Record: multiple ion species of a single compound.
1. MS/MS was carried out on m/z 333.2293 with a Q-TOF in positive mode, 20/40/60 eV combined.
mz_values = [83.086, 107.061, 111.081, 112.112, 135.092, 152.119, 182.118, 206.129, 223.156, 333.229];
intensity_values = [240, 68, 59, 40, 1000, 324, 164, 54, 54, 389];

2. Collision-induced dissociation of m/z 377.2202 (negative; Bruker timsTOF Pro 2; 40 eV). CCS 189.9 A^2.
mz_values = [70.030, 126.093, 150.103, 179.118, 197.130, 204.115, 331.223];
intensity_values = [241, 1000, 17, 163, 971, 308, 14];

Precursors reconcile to 332.2220 from 333.2293 as [M+H]+, 332.2220 from 377.2202 as [M+HCOO]-.
FORMULA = C18H28N4O2
FRAGMENTS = from the [M+H]+ precursor, 182.118 C10H16NO2+, 152.119 C8H14N3+, 135.092 C8H11N2+, 107.061 C6H7N2+, 83.086 C6H11+
SMILES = O=C(CCNC(=O)C1CCCCC1)NCc1[nH]nc2c1CCCC2
NAME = 3-(cyclohexylformamido)-N-[(4,5,6,7-tetrahydro-2H-indazol-3-yl)methyl]propanamide
